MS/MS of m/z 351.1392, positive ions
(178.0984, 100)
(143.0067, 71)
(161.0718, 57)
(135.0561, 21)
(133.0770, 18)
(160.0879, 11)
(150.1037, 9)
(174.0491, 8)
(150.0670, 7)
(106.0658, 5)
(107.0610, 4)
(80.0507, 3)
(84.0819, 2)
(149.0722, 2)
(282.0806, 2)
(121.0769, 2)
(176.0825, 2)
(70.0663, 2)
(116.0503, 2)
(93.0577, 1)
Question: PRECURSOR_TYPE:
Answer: [M+H]+
Question: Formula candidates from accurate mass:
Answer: C17H20ClFN4O (+2.7 ppm), C19H20F2O4 (-3.0 ppm), C20H18F4O (+7.3 ppm); 80 CHNOPSFCl formulas within 10 ppm
Question: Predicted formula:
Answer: C17H20ClFN4O
Question: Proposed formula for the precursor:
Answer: C17H21ClFN4O+
Question: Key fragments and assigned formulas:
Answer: 174.0491 C8H10ClFN+; 161.0718 C9H9N2O+; 150.0670 C7H8N3O+; 143.0067 C7H5ClF+; 135.0561 C7H7N2O+
Question: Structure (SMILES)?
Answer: CN(Cc1ccc(F)cc1Cl)C(=O)c1cn[nH]c1C1CCCCN1
Question: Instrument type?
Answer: Bruker timsTOF Pro 2
Question: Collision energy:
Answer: 40 eV
Question: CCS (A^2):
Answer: 181.0
